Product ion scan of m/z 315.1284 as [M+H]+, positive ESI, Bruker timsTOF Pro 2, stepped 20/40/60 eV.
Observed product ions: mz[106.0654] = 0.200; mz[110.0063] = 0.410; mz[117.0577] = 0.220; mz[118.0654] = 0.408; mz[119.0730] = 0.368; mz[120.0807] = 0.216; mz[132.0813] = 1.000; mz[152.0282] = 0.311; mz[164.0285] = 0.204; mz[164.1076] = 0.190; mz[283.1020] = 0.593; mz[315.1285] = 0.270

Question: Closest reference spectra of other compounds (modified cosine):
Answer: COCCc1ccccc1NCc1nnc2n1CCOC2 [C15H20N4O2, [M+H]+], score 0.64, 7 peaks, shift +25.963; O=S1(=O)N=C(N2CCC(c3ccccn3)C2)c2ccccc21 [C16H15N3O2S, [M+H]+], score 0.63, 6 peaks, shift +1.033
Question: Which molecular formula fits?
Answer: C16H18N4OS
Question: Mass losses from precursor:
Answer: CH4O (methanol) to 283.1020
Question: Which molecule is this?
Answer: 2-(2-methoxyethyl)-N-{[3-(thiophen-2-yl)-1H-1,2,4-triazol-5-yl]methyl}aniline
Question: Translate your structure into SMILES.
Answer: COCCc1ccccc1NCc1nc(-c2cccs2)n[nH]1
